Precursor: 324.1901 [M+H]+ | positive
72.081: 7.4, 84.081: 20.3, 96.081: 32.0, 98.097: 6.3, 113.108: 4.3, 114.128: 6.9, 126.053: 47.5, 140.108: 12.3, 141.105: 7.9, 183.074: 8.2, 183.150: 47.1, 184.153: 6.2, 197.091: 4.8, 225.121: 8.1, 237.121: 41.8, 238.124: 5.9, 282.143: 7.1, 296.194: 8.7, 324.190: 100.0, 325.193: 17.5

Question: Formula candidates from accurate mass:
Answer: C16H28ClF2NO (+0.2 ppm), C14H24F3N3O2 (+2.4 ppm), C11H25N5O6 (+7.2 ppm); 24 CHNOPSFCl formulas within 10 ppm
Question: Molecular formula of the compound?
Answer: C14H24F3N3O2
Question: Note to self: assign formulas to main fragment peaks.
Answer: 237.121 C10H16F3N2O+; 183.150 C10H19N2O+; 126.053 C4H7F3N+
Question: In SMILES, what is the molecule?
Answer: CC(C)N1C(=O)CN(CC(=O)N(C)CC(F)(F)F)CC1(C)C
Question: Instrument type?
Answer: Bruker timsTOF Pro 2
Question: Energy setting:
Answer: stepped 20/40/60 eV
Question: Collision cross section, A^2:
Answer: 174.2
